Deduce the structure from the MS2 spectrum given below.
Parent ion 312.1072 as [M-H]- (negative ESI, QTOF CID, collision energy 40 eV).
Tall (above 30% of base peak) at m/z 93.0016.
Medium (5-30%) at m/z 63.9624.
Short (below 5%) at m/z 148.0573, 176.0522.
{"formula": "C15H20FNO3S", "smiles": "CC(C)S(=O)(=O)C(C)C(=O)NC1CC1c1cccc(F)c1"}
